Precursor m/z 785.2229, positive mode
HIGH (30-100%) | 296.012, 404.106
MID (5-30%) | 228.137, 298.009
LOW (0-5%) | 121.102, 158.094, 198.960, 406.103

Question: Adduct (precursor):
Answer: [2M+Na]+
Question: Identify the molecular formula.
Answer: C19H24ClNO3S
Question: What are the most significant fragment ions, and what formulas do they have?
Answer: 228.137 C13H19NNaO+
Question: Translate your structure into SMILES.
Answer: CC(C)(C(=O)N1CC2(CCC2)C1C1CC1)S(=O)(=O)c1ccc(Cl)cc1
Question: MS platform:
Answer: Bruker timsTOF Pro 2
Question: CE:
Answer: 60 eV
Question: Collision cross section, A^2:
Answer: 275.5
